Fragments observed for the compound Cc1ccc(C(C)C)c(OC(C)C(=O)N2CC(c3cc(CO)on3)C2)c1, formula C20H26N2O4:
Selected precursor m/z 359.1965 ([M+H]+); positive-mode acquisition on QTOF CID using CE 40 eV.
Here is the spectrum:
tall: 177.1288 [C12H17O+] 155.0824 [C7H11N2O2+] 149.0972 [C10H13O+] 135.0819 [C9H11O+] 126.0558 [C6H8NO2+] 105.0708 [C8H9+]
medium: 210.1008 [C10H14N2O3+] 209.0936 [C10H13N2O3+] 181.0982 [C9H13N2O2+] 121.0663 107.0862 [C8H11+] 91.0547 [C7H7+]
Ion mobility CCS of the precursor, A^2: 192.6
